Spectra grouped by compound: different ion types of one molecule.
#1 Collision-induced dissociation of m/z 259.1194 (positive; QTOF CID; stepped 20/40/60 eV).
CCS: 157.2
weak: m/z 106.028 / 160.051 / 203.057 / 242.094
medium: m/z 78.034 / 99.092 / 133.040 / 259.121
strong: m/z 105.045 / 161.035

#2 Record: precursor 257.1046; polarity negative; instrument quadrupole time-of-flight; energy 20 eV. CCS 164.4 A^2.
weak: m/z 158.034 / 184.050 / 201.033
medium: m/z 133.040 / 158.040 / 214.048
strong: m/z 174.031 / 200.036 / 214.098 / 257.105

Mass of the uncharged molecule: 258.1121 from 259.1194 as [M+H]+; 258.1119 from 257.1046 as [M-H]-.
formula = C13H14N4O2
fragments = from the [M+H]+ precursor, 242.094 C13H12N3O2+; 133.040 C7H5N2O+; 105.045 C6H5N2+; 99.092 C5H11N2+
smiles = CC(C)Cc1noc(-c2cccc3[nH]c(=O)[nH]c23)n1
